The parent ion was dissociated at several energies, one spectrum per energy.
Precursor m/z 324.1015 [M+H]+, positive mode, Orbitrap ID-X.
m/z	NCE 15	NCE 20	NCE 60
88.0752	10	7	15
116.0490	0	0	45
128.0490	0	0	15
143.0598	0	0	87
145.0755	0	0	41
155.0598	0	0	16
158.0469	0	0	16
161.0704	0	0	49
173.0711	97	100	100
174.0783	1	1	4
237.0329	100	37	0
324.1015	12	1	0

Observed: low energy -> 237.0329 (C10H9N2O3S+) base peak; high energy -> 173.0711 (C10H9N2O+) base peak.
Question: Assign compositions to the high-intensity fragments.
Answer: 237.0329 C10H9N2O3S+, 173.0711 C10H9N2O+, 161.0704 C9H9N2O+, 155.0598 C10H7N2+, 145.0755 C9H9N2+, 143.0598 C9H7N2+, 116.0490 C8H6N+, 88.0752 C4H10NO+
Question: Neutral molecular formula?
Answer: C14H17N3O4S
Question: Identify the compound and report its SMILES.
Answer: COc1ccc2cccc(NS(=O)(=O)N3CCOCC3)c2n1
